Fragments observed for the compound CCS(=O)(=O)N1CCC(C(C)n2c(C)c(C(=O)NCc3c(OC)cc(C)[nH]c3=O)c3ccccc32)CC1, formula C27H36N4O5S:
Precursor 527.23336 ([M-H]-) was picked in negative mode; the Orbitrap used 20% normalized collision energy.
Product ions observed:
strong (>30%): 376.16867 [C19H26N3O3S-] 527.23236 [C27H35N4O5S-]
weak (<5%): 138.05592 [C7H8NO2-] 150.05565 [C8H8NO2-] 173.07170
